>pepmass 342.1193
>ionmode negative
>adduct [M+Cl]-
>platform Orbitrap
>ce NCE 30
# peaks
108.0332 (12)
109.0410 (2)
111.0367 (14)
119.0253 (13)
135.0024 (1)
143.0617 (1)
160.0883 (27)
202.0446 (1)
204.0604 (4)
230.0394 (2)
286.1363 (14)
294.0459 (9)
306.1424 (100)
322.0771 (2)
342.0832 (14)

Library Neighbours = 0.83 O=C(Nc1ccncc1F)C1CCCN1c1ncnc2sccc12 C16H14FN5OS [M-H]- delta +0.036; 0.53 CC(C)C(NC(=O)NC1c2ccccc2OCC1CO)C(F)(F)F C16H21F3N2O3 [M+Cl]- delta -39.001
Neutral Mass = 307.1496
Candidate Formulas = C8H21ClF3N7 (0.0 ppm), C16H19F2N3O (+0.9 ppm), C13H26ClN3OS (+4.5 ppm), C19H18FN3 (+4.6 ppm); 10 CHNOPSFCl formulas within 5 ppm
Formula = C16H19F2N3O
